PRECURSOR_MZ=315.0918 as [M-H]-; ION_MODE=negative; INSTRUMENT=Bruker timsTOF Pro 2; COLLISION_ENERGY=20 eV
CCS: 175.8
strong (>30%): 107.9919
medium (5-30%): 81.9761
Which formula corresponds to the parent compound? C15H16N4O2S. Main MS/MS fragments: 107.9919 C5H2NS-. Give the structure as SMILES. s1ccc(C#N)c1C(=O)NC1CCOC1c1cnn(CC)c1.
